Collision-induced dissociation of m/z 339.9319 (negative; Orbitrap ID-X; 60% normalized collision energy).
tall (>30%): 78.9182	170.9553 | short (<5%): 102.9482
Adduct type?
[M-H]-
Which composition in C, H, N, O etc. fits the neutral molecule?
C12H9BrClN3S
functional_groups:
aniline nitrogen, benzene ring, pyridine, aryl chloride, aryl bromide
2D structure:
N(C(=S)Nc1ccc(Br)cn1)c1ccc(Cl)cc1
